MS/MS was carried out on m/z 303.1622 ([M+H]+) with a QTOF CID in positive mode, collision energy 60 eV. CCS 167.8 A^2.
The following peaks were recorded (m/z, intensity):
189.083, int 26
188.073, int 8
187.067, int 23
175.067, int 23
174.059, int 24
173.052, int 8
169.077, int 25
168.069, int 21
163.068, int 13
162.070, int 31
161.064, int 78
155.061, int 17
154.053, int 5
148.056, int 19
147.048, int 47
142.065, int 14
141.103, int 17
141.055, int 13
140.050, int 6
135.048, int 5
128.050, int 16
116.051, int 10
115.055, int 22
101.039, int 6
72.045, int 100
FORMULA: C16H19FN4O
SMILES: CN(C)C(=O)N1CCN(c2ccnc3c(F)cccc23)CC1
